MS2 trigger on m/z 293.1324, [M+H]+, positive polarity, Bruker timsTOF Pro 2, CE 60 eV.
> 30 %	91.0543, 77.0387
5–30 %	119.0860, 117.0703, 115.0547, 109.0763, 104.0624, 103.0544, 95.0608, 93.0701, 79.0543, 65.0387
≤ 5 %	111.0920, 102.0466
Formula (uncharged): C15H20N2O2S. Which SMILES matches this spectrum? CCc1nc(C)cn1S(=O)(=O)c1ccc(C)c(C)c1C.
